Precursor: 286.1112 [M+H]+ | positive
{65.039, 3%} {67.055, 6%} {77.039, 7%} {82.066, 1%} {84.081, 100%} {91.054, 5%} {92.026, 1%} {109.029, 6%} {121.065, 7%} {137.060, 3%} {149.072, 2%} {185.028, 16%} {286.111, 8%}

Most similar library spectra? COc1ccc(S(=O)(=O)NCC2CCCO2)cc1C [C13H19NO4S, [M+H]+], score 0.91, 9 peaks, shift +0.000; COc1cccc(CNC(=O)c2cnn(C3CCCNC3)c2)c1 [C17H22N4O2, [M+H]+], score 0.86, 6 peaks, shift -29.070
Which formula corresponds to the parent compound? C13H19NO4S
Which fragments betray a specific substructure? 77.039 = phenyl
What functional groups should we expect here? sulfonamide; benzene ring
Translate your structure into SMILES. CCOc1ccc(S(=O)(=O)NCC2CCCO2)cc1
MS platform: Bruker timsTOF Pro 2
CE: 20/40/60 eV combined
Collision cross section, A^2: 168.1
